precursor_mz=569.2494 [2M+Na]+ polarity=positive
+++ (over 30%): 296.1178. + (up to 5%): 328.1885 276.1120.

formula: C12H17F2N3O2
fragments: 296.1178 C12H17F2N3NaO2+, 276.1120 C12H16FN3NaO2+
instrument: Bruker timsTOF Pro 2
collision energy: 20/40/60 eV combined
ccs: 236.8
